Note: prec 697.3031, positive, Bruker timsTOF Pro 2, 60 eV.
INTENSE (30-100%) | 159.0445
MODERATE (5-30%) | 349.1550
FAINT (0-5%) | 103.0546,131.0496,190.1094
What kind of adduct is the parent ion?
[2M+H]+
Calc. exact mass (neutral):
348.1474
What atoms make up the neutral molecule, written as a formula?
C21H20N2O3
Please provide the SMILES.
C#CCOc1ccc(C(=O)N2CC3CC(C2)c2cccc(=O)n2C3)cc1
